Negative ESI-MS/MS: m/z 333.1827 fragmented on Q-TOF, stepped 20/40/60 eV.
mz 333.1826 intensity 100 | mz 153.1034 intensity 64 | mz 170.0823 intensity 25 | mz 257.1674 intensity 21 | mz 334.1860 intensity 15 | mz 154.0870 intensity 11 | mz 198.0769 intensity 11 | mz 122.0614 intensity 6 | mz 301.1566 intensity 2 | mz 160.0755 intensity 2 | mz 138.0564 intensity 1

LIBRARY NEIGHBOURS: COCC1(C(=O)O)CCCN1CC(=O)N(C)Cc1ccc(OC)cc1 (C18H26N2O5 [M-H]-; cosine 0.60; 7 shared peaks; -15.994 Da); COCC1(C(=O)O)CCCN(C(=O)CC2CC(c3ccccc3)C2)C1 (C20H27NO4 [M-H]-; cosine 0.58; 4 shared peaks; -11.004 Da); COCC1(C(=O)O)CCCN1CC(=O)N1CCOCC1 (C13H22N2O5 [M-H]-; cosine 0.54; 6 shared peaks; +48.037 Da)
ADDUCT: [M-H]-
FORMULA: C18H26N2O4
PRECURSOR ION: C18H25N2O4-
SMILES: COCC1(C(=O)O)CCCN1CC(=O)N(C)Cc1ccccc1C
